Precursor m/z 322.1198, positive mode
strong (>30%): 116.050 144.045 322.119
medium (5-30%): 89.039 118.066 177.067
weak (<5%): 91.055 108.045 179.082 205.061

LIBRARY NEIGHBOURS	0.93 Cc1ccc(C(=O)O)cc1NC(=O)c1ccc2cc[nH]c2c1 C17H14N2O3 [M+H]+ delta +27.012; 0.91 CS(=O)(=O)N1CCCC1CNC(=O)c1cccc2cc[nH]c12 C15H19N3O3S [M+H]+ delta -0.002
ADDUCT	[M+H]+
FORMULA	C18H15N3O3
GROUPS	amide; lactam; benzene ring; indole
SMILES	CN1C(=O)COc2ccc(NC(=O)c3ccc4[nH]ccc4c3)cc21
INSTRUMENT	Bruker timsTOF Pro 2
COLLISION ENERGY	stepped 20/40/60 eV
CCS	181.4
